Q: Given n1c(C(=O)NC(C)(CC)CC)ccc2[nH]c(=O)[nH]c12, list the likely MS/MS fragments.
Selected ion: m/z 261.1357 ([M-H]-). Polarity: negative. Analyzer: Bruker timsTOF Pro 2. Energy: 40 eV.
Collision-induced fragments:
261.137	10
231.089	4
217.074	22
177.042	5
134.036	100
133.028	12
107.026	15
91.031	4
